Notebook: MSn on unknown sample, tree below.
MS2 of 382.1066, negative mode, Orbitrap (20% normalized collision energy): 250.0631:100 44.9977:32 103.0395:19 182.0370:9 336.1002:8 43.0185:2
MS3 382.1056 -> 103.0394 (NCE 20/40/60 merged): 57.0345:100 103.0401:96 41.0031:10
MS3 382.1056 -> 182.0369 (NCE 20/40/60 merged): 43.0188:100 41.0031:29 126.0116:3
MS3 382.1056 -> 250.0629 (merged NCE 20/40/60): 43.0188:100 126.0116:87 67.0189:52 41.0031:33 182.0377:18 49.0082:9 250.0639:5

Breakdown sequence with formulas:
C18H21ClNO6- -(C9H12O5)-> C9H9ClNO-
C18H21ClNO6- -(C5H8O4)-> C13H13ClNO2-
{"adduct": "[M+HCOO]-", "formula": "C17H20ClNO4", "smiles": "CC(C)(Oc1ccc(Cl)cc1)C(=O)NCCC(O)c1ccco1"}
